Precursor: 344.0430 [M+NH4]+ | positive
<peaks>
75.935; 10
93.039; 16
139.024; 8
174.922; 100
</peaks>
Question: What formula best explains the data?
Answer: C13H15BrN2OS
Question: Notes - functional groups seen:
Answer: amide; nitrile; thiophene; aryl bromide
Question: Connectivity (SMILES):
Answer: C1(C#N)CCCC1N(C)C(=O)Cc1cscc1Br
Question: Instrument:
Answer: Bruker timsTOF Pro 2
Question: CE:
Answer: stepped 20/40/60 eV
Question: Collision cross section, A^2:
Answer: 236.4
